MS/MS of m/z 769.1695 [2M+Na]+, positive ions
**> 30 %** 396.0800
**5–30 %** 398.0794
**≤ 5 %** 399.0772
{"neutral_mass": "373.0896", "formula": "C18H16FN3O3S", "instrument": "Bruker timsTOF Pro 2", "collision_energy": "40 eV", "ccs": "280.9"}
